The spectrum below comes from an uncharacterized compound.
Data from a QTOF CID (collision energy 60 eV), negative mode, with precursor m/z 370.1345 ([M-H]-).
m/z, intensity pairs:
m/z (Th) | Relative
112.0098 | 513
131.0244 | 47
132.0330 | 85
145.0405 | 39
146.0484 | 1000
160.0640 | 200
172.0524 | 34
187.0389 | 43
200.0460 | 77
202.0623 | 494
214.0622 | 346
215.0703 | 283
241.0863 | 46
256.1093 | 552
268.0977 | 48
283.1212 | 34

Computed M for [M-H]-: 370.1345 + 1.0073 = 371.1418
Formula: C18H21N5O2S, +0.5 ppm, RDBE 11 (one of 80 candidates at 10 ppm).
The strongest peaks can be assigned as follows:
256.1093 C14H14N3O2-, loss of C4H6N2S
215.0703 C11H9N3O2-, loss of C7H11N2S
214.0622 C11H8N3O2-, loss of C7H12N2S
202.0623 C10H8N3O2-, loss of C8H12N2S
200.0460 C10H6N3O2-, loss of C8H14N2S
131.0244 C7H3N2O-, loss of C11H17N3OS
112.0098 C4H4N2S-, loss of C14H16N3O2
Matched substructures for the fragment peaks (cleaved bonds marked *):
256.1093 *C1CCN(C(=O)c2ccc3[nH]c(=O)n(C)c3c2)CC1
131.0244 *c1ccc2[nH]c(=O)n(*)c2c1
112.0098 *Nc1nc(C)cs1
On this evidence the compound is 1-methyl-6-{4-[(4-methyl-1,3-thiazol-2-yl)amino]piperidine-1-carbonyl}-2,3-dihydro-1H-1,3-benzodiazol-2-one (C18H21N5O2S), SMILES Cc1csc(NC2CCN(C(=O)c3ccc4[nH]c(=O)n(C)c4c3)CC2)n1.
